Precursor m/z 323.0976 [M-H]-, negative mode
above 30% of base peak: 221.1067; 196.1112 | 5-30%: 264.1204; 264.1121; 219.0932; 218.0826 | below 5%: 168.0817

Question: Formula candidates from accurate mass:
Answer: C17H16N4OS (+1.2 ppm), C9H20N6O3S2 (+3.2 ppm), C9H20F3N2O5P (-4.1 ppm), C13H24O5S2 (-5.1 ppm), C12H22FN2O3PS (-7.4 ppm); 63 CHNOPSFCl formulas within 10 ppm
Question: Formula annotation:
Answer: C17H16N4OS
Question: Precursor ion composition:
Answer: C17H15N4OS-
Question: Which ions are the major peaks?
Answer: 221.1067 C15H13N2-, 196.1112 C14H14N-, 168.0817 C12H10N-
Question: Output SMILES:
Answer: c1cc2nc3c(c(C(=O)Nc4nncs4)c2cc1C)CCCC3
Question: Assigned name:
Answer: 7-methyl-N-(1,3,4-thiadiazol-2-yl)-1,2,3,4-tetrahydroacridine-9-carboxamide
Question: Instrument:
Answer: Bruker timsTOF Pro 2
Question: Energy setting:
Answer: 60 eV
Question: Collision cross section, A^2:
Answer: 181.2
